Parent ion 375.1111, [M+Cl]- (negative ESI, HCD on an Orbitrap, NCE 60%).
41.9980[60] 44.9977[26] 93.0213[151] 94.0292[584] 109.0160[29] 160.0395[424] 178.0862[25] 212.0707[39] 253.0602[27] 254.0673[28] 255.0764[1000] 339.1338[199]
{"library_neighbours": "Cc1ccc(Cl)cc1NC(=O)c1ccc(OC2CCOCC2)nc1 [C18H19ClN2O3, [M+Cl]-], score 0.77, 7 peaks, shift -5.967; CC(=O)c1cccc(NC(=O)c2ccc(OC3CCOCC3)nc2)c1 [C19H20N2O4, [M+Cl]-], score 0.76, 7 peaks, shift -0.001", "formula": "C19H20N2O4", "fragments": "339.1338 C19H19N2O4-, 255.0764 C14H11N2O3-, 160.0395 C9H6NO2-, 94.0292 C5H4NO-, 41.9980 CNO-", "neutral_losses": "ClH (hydrogen chloride) to 339.1338", "groups": "amide; ketone; benzene ring; pyridine", "name": "N-(4-acetylphenyl)-2-(oxan-4-yloxy)pyridine-4-carboxamide", "smiles": "c1cc(C(C)=O)ccc1NC(=O)c1ccnc(OC2CCOCC2)c1"}
